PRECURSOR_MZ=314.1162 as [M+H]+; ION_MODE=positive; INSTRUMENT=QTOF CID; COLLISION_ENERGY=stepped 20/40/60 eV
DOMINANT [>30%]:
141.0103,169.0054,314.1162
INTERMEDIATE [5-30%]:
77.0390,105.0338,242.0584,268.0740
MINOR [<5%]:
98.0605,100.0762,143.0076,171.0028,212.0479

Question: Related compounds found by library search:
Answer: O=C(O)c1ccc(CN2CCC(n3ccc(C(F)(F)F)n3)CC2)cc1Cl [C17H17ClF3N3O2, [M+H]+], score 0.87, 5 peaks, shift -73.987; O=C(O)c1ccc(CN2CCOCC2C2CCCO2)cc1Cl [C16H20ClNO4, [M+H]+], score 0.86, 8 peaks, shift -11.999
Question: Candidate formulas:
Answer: C10H17F2N3O6 (+1.2 ppm), C15H20ClNO4 (+2.7 ppm), C9H15N9O2S (+6.3 ppm), C16H21ClFNS (+7.0 ppm); 44 CHNOPSFCl formulas within 10 ppm
Question: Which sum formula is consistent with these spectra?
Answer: C15H20ClNO4
Question: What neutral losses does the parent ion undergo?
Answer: C2H6O (ethanol) to 268.0740
Question: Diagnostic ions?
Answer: 105.0338 = benzoyl; 77.0390 = phenyl
Question: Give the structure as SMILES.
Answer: CCOCC1CN(Cc2ccc(C(=O)O)c(Cl)c2)CCO1
Question: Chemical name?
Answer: 2-chloro-4-{[2-(ethoxymethyl)morpholin-4-yl]methyl}benzoic acid
